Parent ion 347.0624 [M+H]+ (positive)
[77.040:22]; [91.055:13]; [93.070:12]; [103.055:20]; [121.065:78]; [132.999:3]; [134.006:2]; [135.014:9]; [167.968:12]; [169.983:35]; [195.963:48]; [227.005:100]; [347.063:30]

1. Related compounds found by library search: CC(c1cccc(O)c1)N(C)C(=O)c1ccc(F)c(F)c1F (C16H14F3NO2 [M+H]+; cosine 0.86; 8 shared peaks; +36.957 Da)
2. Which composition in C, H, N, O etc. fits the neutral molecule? C17H15ClN2O2S
3. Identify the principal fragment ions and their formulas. 227.005 C9H8ClN2OS+, 195.963 C8H3ClNOS+, 169.983 C7H5ClNS+, 121.065 C8H9O+, 77.040 C6H5+
4. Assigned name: 3-chloro-N-[1-(3-hydroxyphenyl)ethyl]-N-methylthieno[2,3-b]pyridine-2-carboxamide
5. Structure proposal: CC(c1cccc(O)c1)N(C)C(=O)c1sc2ncccc2c1Cl
6. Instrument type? Bruker timsTOF Pro 2
7. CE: stepped 20/40/60 eV
8. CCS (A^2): 248.1
